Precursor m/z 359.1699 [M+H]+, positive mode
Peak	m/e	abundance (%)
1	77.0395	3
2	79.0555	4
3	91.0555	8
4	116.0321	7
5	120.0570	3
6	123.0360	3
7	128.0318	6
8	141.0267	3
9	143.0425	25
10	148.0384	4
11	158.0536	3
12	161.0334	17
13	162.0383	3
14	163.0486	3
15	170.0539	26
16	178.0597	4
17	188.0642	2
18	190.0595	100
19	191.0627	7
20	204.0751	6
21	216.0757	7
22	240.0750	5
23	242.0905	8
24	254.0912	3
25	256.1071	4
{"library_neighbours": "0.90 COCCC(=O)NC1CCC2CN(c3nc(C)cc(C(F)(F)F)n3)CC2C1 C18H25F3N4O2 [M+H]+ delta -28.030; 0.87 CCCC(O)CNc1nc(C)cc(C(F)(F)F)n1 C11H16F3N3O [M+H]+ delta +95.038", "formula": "C16H21F3N4O2", "fragments": "256.1071 C14H14N3O2+; 254.0912 C12H11F3N3+; 242.0905 C11H11F3N3+; 240.0750 C11H9F3N3+; 204.0751 C8H9F3N3+; 190.0595 C7H7F3N3+; 178.0597 C6H7F3N3+; 163.0486 C6H6F3N2+", "groups": "amide; piperidine; pyrimidine; trifluoromethyl", "name": "(2R,3S)-2-{1-[4-methyl-6-(trifluoromethyl)pyrimidin-2-yl]piperidin-4-yl}oxolane-3-carboxamide", "smiles": "Cc1cc(C(F)(F)F)nc(N2CCC(C3OCCC3C(N)=O)CC2)n1", "instrument": "Bruker timsTOF Pro 2", "collision_energy": "60 eV", "ccs": "175.2"}
